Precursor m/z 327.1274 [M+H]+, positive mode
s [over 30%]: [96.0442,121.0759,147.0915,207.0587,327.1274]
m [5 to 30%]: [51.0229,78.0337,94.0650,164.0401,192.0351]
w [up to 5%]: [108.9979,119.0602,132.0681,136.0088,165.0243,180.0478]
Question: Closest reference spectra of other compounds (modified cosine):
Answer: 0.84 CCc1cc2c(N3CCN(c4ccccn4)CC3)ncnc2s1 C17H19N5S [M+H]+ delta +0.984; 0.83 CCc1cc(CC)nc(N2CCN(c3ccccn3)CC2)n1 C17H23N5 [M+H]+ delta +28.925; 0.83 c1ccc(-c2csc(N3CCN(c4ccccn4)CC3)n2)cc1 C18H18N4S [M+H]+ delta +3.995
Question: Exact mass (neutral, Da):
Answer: 326.1201
Question: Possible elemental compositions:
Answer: C17H18N4OS (0.0 ppm), C12H22O10 (-3.6 ppm), C12H18F4N4S (+4.0 ppm); 25 CHNOPSFCl formulas within 5 ppm
Question: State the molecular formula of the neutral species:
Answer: C17H18N4OS
Question: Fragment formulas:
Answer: 207.0587 C10H11N2OS+, 192.0351 C9H8N2OS+, 147.0915 C9H11N2+, 121.0759 C7H9N2+, 78.0337 C5H4N+
Question: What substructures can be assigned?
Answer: methoxy; benzene ring; pyridine; piperazine; thiazole
Question: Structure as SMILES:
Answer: c12ccc(OC)cc1nc(N1CCN(c3ccccn3)CC1)s2
Question: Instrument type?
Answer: Orbitrap ID-X, MSn scans merged into one pseudo-MS2
Question: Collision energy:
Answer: stepped or merged NCE 20/30/40/45/60
